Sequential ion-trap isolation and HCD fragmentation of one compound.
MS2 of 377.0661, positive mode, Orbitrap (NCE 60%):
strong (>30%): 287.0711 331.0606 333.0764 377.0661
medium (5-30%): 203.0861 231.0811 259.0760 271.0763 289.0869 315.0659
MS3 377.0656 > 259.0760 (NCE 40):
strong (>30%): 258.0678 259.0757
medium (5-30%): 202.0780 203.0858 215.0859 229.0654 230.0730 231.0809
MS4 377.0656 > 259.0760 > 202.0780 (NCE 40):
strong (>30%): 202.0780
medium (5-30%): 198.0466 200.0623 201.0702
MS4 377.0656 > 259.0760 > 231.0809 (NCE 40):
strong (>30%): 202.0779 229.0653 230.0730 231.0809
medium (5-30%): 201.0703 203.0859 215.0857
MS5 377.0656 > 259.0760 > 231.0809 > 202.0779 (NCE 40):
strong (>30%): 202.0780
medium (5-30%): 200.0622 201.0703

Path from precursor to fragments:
C21H13O7+ -(C3H2O5)-> C18H11O2+ -(CO)-> C17H11O+ -(CHO)-> C16H10+
By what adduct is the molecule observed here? [M+H]+
From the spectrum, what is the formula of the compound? C21H12O7
Compound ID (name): 5-Carboxyfluorescein
Proposed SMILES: O=C(O)c1ccc2c(c1)C(=O)OC21c2ccc(O)cc2Oc2cc(O)ccc21
